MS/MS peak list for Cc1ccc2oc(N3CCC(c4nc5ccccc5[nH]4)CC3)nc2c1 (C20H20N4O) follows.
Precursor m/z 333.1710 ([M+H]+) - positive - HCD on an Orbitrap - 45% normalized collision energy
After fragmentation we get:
S (>30%)	185.1077 [C12H13N2+]
M (5-30%)	333.1716 [C20H21N4O+]	161.0712 [C9H9N2O+]	159.0918 [C10H11N2+]	183.0921 [C12H11N2+]	170.0841 [C11H10N2+]
W (<5%)	119.0605 [C7H7N2+]	157.0762 [C10H9N2+]
